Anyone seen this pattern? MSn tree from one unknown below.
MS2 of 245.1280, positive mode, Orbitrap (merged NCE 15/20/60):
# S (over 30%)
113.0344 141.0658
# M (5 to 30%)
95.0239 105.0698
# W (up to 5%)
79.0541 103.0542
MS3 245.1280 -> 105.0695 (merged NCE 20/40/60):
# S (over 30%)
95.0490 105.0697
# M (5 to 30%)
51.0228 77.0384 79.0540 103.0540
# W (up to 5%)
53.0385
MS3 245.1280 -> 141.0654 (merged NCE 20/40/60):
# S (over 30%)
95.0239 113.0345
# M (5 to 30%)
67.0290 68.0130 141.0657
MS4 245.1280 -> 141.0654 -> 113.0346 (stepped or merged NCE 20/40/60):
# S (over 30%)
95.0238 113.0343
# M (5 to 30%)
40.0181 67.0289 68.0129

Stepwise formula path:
C14H17N2O2+ -(C6H8N2O2)-> C8H9+
C14H17N2O2+ -(C8H8)-> C6H9N2O2+ -(C2H4)-> C4H5N2O2+
In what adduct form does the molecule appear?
[M+H]+
Deduce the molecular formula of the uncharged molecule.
C14H16N2O2
Which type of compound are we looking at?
Azoles / Imidazoles
What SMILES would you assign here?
CCOC(=O)c1cncn1C(C)c1ccccc1
Record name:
Etomidate
